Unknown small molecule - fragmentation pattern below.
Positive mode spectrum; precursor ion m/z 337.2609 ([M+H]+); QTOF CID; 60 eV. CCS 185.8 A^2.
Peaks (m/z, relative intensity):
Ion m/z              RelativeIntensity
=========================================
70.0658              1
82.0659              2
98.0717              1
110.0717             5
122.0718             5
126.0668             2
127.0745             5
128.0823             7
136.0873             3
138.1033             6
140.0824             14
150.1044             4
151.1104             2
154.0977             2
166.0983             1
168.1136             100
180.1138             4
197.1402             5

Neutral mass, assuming [M+H]+: 337.2609 - 1.0073 = 336.2536 Da.
Note: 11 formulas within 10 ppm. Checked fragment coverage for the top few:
C15H33FN4O3 -0.1 ppm, 19%
C11H32N10S +1.2 ppm, 87%
C16H37N2O3P -1.7 ppm, 95%
C18H32N4O2 +3.3 ppm, 100%
C11H29FN10O +7.9 ppm, 16%
In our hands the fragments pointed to C18H32N4O2: +3.3 ppm, RDBE 5.
Assign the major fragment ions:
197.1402 C9H17N4O+, loss of C9H16O
180.1138 C9H14N3O+, loss of C9H19NO
168.1136 C8H14N3O+, loss of C10H19NO
150.1044 C8H12N3+, loss of C10H21NO2
140.0824 C6H10N3O+, loss of C12H23NO
138.1033 C7H12N3+, loss of C11H21NO2
128.0823 C5H10N3O+, loss of C13H23NO
122.0718 C6H8N3+, loss of C12H25NO2
110.0717 C5H8N3+, loss of C13H25NO2
Cleaved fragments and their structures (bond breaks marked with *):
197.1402 *N1CCCC(c2nnc(CO)n2C)C1
180.1138 *CCCC(C*)c1nnc(CO)n1C
128.0823 *C(*)c1nnc(CO)n1C
Thus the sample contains 3-ethyl-1-{3-[5-(hydroxymethyl)-4-methyl-4H-1,2,4-triazol-3-yl]piperidin-1-yl}heptan-1-one (C18H32N4O2), drawn as CCCCC(CC)CC(=O)N1CCCC(c2nnc(CO)n2C)C1.
